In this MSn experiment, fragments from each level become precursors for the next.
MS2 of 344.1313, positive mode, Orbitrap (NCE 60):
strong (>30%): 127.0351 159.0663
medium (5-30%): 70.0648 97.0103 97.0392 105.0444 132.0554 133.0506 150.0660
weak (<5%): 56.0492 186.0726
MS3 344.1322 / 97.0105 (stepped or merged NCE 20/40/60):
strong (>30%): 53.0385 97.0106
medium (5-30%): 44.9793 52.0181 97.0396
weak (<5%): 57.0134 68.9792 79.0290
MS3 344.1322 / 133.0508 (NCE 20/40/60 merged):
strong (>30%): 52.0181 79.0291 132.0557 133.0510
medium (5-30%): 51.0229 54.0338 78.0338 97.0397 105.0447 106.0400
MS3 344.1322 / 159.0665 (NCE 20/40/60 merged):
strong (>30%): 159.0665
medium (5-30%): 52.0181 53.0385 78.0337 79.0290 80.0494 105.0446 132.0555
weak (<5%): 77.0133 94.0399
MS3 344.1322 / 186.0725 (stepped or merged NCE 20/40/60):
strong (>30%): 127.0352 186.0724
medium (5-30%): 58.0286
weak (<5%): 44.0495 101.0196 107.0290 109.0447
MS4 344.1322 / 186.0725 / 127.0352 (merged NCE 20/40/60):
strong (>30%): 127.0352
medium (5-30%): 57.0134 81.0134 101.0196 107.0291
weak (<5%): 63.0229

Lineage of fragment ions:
C17H16F2N5O+, minus C11H11F2NO gives C6H5N4+
C17H16F2N5O+, minus C9H9F2NO gives C8H7N4+
C17H16F2N5O+, minus C8H6N4 gives C9H10F2NO+, minus C2H5NO gives C7H5F2+
Adduct	[M+H]+
Formula	C17H15F2N5O
Smiles	CN(C(=O)Cc1ccc(F)cc1F)C1CN(c2nccnc2C#N)C1
Name	N-[1-(3-Cyanopyrazin-2-yl)azetidin-3-yl]-2-(2,4-difluorophenyl)-N-methylacetamide
